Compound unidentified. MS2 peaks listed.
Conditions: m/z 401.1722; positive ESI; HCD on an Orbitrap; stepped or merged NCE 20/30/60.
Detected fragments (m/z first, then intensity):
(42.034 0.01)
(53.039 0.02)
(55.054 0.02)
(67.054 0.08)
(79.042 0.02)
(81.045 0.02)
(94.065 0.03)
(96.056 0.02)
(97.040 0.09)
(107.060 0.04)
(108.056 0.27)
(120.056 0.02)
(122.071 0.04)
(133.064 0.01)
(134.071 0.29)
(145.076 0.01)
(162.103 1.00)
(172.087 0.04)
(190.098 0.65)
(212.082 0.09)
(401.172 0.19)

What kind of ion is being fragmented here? [M+H]+
Deduce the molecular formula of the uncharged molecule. C22H20N6O2
In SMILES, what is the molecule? c1ncccc1Oc1ccc(-c2noc(C3CCCN(c4cnccn4)C3)n2)cc1
